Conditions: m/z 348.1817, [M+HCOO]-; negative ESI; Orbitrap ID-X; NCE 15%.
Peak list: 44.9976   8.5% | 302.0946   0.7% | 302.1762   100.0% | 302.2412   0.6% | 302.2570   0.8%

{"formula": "C18H25NO3", "smiles": "CCCCC(=O)Nc1ccc(C(=O)OC2CCCCC2)cc1", "name": "cyclohexyl 4-(pentanoylamino)benzoate"}
